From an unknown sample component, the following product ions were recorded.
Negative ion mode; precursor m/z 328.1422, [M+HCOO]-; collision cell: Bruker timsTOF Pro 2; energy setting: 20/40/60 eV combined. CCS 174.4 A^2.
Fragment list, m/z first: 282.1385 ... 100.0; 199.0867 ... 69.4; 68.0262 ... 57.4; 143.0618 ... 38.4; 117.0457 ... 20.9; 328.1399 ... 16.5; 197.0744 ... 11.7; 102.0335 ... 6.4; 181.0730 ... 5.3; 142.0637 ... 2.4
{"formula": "C15H17N5O", "smiles": "N#Cc1ccc(N2CCCC(O)(Cn3ccnn3)C2)cc1", "name": "4-{3-hydroxy-3-[(1H-1,2,3-triazol-1-yl)methyl]piperidin-1-yl}benzonitrile"}
